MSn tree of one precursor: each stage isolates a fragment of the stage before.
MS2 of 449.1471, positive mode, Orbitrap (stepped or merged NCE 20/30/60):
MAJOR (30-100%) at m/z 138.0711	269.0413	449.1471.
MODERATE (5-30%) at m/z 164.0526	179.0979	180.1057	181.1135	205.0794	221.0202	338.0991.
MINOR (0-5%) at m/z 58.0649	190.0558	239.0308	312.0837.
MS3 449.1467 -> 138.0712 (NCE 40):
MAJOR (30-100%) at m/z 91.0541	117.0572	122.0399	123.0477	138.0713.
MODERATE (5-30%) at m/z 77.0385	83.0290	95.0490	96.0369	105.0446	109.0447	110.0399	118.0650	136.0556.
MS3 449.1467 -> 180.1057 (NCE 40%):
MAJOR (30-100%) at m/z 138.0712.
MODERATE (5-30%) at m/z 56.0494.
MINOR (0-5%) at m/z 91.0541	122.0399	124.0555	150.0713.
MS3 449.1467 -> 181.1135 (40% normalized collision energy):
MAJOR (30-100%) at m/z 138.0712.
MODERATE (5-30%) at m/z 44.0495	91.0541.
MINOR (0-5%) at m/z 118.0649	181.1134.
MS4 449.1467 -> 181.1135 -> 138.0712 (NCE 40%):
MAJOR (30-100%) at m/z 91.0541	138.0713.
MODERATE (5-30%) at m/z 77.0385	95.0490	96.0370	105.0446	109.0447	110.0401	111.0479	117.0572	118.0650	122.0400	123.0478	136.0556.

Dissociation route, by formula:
C21H26FN4O2S2+ -(C13H17N3O2S2)-> C8H9FN+
C21H26FN4O2S2+ -(C11H12N2O2S2)-> C10H14FN2+ -(C2H5N)-> C8H9FN+
adduct: [M+H]+
formula: C21H25FN4O2S2
smiles: Cc1[nH]nc(-c2c(C)sc(C)c2S(=O)(=O)N2CCN(c3ccccc3F)CC2)c1C
name: 1-{[4-(3,4-DIMETHYL-1H-PYRAZOL-5-YL)-2,5-DIMETHYLTHIOPHEN-3-YL]SULFONYL}-4-(2-FLUOROPHENYL)PIPERAZINE
